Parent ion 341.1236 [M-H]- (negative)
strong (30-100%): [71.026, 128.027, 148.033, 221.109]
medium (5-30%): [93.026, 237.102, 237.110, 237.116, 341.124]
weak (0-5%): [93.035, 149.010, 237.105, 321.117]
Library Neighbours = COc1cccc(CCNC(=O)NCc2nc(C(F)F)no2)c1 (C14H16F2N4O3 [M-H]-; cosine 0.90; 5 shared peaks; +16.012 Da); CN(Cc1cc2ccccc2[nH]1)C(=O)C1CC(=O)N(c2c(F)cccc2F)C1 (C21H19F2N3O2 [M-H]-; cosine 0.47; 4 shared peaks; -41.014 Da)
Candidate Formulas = C15H17F3N4O2 (+1.5 ppm), C9H19F5N4O4 (-5.2 ppm), C10H15F5N8 (-9.1 ppm); 68 CHNOPSFCl formulas within 10 ppm
Formula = C15H17F3N4O2
Groups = urea; benzene ring; aryl fluoride
Smiles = FC(F)c1noc(CNC(=O)NCC(C)(C)c2ccc(F)cc2)n1
Instrument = Bruker timsTOF Pro 2
Collision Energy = 20 eV
Ccs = 171.5
